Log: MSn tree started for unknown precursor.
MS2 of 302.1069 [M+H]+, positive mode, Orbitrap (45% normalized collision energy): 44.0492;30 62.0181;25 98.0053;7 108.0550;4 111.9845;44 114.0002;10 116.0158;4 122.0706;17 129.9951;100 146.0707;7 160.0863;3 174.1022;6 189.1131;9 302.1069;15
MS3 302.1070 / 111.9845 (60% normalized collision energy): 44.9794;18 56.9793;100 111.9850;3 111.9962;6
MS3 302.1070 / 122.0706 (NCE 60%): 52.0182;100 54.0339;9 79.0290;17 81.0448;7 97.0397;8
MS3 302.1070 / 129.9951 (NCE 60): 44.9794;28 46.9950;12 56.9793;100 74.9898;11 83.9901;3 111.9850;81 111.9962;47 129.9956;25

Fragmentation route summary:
C14H16N5OS+, minus C10H14N4 gives C4H2NOS+
C14H16N5OS+, minus C8H8N2OS gives C6H8N3+
Question: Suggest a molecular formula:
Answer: C14H15N5OS
Question: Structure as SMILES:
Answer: O=C(c1cscn1)N1CC2CN(c3cnccn3)CC2C1
